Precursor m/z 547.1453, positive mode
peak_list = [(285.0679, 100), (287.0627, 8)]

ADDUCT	[2M+Na]+
FORMULA	C13H14N2O2S
INSTRUMENT	Bruker timsTOF Pro 2
COLLISION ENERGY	40 eV
CCS	226.9
